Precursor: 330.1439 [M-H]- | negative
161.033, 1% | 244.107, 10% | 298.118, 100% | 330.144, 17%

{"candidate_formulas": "C11H26ClN3O6 (+0.5 ppm), C15H20F3N3O2 (+1.3 ppm), C10H18FN9O3 (-1.5 ppm), C13H17N9O2 (+2.0 ppm), C13H25F3NO3P (-3.7 ppm); 43 CHNOPSFCl formulas within 10 ppm", "formula": "C15H20F3N3O2", "fragments": "298.118 C14H15F3N3O-; 244.107 C11H13F3N3-", "smiles": "COCCC(=O)N1CCC(Nc2ccc(C(F)(F)F)cn2)CC1", "instrument": "Bruker timsTOF Pro 2", "collision_energy": "20 eV", "ccs": "180.2"}
